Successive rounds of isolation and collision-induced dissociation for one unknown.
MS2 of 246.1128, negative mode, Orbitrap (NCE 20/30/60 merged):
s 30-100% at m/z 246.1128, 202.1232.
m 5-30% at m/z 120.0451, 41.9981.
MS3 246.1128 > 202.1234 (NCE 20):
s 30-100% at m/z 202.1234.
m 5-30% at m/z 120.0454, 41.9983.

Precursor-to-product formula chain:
C14H16NO3- -(CO2)-> C13H16NO-
adduct: [M-H]-
formula: C14H17NO3
smiles: CC1(C(=O)O)CCCN(C(=O)c2ccccc2)C1
